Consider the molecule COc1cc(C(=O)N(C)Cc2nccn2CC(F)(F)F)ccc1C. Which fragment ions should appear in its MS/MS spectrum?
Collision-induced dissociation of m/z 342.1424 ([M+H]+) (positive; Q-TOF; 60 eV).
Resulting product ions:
65.0387:45 77.0387:264 91.0543:999 93.0702:32 105.0337:81 106.0416:139 121.0653:225 149.0602:184 163.0479:70
Collision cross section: 178.6
